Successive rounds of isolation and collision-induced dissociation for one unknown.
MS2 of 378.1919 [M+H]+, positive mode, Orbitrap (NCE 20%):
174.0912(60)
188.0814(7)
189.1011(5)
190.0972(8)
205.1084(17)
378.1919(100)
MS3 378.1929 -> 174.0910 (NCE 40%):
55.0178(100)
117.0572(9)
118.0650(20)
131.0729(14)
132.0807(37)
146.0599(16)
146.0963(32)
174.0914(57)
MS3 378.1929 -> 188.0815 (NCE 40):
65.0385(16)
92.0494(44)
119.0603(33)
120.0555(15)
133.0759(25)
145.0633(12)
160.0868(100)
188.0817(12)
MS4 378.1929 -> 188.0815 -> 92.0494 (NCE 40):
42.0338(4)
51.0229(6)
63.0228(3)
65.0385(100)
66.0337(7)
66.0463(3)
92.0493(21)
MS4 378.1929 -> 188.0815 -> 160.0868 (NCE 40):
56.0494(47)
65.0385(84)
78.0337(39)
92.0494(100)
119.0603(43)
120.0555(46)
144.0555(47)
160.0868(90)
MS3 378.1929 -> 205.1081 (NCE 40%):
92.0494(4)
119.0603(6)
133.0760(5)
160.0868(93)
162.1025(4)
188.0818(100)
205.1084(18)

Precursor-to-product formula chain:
C21H24N5O2+ -(C10H12N4O)-> C11H12NO+
C21H24N5O2+ -(C11H14N2O)-> C10H10N3O+ -(C4H4N2O)-> C6H6N+
C21H24N5O2+ -(C11H14N2O)-> C10H10N3O+ -(CO)-> C9H10N3+
C21H24N5O2+ -(C11H11NO)-> C10H13N4O+
Which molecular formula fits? C21H23N5O2. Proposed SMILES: Cc1nc2c(cc1C(=O)NC(C)c1ccc3c(c1)CCC(=O)N3)c(C)nn2C.
